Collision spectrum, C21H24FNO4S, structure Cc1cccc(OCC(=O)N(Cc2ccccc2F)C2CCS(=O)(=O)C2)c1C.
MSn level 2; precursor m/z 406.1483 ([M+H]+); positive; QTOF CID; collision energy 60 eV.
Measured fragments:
BIG PEAKS: m/z 109.0452 [C7H6F+]
MID-SIZE PEAKS: m/z 83.0298	105.0703 [C8H9+]
SMALL PEAKS: m/z 79.0542 [C6H7+]	103.0548 [C8H7+]	135.0806 [C9H11O+]	183.0603	198.0840
